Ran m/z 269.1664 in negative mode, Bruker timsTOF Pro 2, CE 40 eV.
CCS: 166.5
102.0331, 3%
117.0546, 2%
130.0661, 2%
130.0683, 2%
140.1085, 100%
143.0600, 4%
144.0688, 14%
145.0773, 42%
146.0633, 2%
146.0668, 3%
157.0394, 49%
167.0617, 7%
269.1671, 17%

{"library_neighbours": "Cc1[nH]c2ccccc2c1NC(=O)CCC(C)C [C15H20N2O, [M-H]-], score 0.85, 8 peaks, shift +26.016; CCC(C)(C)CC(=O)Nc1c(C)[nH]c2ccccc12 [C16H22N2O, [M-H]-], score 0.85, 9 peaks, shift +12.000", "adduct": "[M-H]-", "formula": "C17H22N2O", "fragments": "157.0394 C9H5N2O-; 145.0773 C9H9N2-; 140.1085 C8H14NO-", "groups": "amide, benzene ring, indole", "smiles": "c1(C)[nH]c2ccccc2c1NC(=O)CC1(C)CCCC1"}
